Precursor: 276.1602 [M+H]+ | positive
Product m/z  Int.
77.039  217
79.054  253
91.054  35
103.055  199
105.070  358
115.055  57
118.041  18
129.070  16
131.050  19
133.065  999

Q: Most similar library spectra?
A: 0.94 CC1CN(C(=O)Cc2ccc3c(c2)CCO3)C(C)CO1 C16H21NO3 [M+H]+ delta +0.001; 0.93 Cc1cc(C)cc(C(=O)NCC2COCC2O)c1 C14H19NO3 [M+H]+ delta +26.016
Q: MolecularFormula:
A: C16H21NO3
Q: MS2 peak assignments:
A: 133.065 C9H9O+; 105.070 C8H9+; 79.054 C6H7+
Q: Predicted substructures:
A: amide, benzene ring, morpholine
Q: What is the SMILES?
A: CC1(C)COCCN1C(=O)Cc1ccc2c(c1)CCO2
Q: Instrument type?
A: Bruker timsTOF Pro 2
Q: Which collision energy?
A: 60 eV
Q: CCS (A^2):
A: 165.8
